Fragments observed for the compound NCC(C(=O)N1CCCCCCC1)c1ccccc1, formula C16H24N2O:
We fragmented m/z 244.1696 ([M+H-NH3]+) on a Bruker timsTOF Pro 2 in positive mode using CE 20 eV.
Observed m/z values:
> 30 %: 140.1081 [C8H14NO+],244.1701 [C16H22NO+]
5–30 %: 97.1019 [C7H13+],112.1127 [C7H14N+],216.1755 [C15H22N+]
≤ 5 %: 84.0811 [C5H10N+],98.0970 [C6H12N+],105.0701 [C8H9+]
CCS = 154.0
